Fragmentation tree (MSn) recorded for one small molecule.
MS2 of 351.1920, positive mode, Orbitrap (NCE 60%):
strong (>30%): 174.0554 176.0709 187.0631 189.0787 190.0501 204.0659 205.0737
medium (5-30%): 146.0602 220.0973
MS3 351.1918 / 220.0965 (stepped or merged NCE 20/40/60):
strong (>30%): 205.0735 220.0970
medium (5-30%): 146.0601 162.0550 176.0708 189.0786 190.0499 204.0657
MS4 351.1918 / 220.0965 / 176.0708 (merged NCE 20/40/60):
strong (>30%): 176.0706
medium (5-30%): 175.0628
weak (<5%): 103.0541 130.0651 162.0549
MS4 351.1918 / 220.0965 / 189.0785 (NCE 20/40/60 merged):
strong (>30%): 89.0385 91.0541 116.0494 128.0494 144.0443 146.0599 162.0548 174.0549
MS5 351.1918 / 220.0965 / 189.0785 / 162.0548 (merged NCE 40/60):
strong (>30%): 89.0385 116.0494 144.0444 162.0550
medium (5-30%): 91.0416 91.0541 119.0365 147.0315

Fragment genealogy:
C18H27N2O5+, minus C6H13NO2 gives C12H14NO3+, minus C2H4O gives C10H10NO2+
C18H27N2O5+, minus C6H13NO2 gives C12H14NO3+, minus CH3O gives C11H11NO2+, minus C2H3 gives C9H8NO2+
adduct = [M+H]+
formula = C18H26N2O5
smiles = COc1cc2c(cc1OC)CN(C(=O)NC(CC(C)C)C(=O)O)CC2
